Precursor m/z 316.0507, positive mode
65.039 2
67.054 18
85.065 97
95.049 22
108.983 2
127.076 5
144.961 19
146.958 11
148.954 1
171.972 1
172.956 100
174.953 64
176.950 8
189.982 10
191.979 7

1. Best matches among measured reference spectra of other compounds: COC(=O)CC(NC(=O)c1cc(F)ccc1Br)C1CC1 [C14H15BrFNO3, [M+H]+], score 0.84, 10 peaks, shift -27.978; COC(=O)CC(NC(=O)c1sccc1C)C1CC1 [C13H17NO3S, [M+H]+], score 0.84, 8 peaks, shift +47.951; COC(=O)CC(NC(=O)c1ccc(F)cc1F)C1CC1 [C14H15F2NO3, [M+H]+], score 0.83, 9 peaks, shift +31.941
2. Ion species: [M+H]+
3. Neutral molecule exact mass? 315.0429
4. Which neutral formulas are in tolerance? C14H15Cl2NO3 (+1.7 ppm), C12H11ClFN3O4 (+3.8 ppm), C9H15Cl2F4NO2 (+5.8 ppm), C10H15F2NO4S2 (+7.5 ppm), C13H12ClF2N3S (+8.2 ppm); 70 CHNOPSFCl formulas within 10 ppm
5. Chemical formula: C14H15Cl2NO3
6. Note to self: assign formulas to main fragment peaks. 189.982 C7H6Cl2NO+; 172.956 C7H3Cl2O+; 144.961 C6H3Cl2+; 127.076 C7H11O2+; 95.049 C6H7O+; 85.065 C5H9O+; 67.054 C5H7+
7. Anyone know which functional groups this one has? ester; amide; methoxy; benzene ring; aryl chloride
8. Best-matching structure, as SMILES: COC(=O)CC(NC(=O)c1cccc(Cl)c1Cl)C1CC1
9. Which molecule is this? methyl 3-cyclopropyl-3-[(2,3-dichlorophenyl)formamido]propanoate
10. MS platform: Bruker timsTOF Pro 2
11. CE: 40 eV
12. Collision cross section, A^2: 166.1
